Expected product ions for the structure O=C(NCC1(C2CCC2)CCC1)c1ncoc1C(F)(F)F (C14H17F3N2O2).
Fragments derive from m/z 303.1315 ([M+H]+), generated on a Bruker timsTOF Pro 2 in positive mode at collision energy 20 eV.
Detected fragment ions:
m/z | Height (%) | Annotation
181.023 | 100 | C5H4F3N2O2+
81.070 | 46 | C6H9+
303.132 | 31 | C14H18F3N2O2+
163.996 | 26 | C5HF3NO2+
161.017 | 14 | C5H3F2N2O2+
123.118 | 11 | C9H15+
193.023 | 7 | C6H4F3N2O2+
182.021 | 6 | 
